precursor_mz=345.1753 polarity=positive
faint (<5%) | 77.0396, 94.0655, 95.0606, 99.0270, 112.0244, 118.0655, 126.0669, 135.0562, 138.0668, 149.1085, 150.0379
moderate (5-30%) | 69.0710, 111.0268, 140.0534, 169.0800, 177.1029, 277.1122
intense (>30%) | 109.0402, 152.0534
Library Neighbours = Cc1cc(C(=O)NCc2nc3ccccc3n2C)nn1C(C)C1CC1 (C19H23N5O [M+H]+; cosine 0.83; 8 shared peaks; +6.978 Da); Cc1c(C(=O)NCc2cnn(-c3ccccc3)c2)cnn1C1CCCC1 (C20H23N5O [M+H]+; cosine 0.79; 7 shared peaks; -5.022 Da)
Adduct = [M+H]+
Neutral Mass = 344.1671
Formula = C18H24N4OS
Precursor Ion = C18H25N4OS+
Fragments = 277.1122 C13H17N4OS+; 177.1029 C10H13N2O+; 169.0800 C8H13N2S+; 152.0534 C8H10NS+; 140.0534 C7H10NS+; 111.0268 C6H7S+; 109.0402 C5H5N2O+; 69.0710 C5H9+
Rdbe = 9
Smiles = Cc1nc(C2CCCN2C(=O)c2cc(C)n(C(C)C3CC3)n2)cs1
Instrument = Bruker timsTOF Pro 2
Collision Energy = 40 eV
Ccs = 185.5
